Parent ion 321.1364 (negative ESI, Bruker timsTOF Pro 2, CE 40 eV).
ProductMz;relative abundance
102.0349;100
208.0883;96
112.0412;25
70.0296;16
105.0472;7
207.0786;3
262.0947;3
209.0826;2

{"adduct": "[M-H]-", "formula": "C18H18N4O2", "smiles": "NC(=O)CCCC(=O)Nc1ccc(-n2ncc3ccccc32)cc1"}
